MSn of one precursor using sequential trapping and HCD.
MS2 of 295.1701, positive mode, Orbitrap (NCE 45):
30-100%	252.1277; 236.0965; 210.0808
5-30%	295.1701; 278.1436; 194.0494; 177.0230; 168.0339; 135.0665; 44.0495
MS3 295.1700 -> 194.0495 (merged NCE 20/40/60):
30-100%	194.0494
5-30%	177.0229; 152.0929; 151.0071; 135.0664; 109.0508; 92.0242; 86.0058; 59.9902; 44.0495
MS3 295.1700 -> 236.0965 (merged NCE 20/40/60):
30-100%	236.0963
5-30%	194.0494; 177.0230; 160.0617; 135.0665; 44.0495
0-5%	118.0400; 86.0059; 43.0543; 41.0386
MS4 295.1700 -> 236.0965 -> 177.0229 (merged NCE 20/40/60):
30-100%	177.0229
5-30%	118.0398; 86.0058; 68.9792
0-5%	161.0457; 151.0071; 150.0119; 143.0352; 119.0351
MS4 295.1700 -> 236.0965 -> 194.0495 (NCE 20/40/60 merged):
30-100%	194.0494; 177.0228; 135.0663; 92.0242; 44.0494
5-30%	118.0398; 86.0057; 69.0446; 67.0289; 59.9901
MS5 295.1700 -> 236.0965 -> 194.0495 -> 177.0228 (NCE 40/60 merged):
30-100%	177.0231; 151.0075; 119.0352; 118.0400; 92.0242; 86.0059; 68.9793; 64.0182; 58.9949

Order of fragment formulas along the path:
C13H23N6S+ -(C6H15N)-> C7H8N5S+
C13H23N6S+ -(C3H9N)-> C10H14N5S+ -(C3H9N)-> C7H5N4S+
C13H23N6S+ -(C3H9N)-> C10H14N5S+ -(C3H6)-> C7H8N5S+ -(H3N)-> C7H5N4S+
Which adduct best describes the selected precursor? [M+H]+
Molecular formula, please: C13H22N6S
Suggested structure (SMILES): C(C)CNc1nc(SCCC)nc2c1cnn2CCN
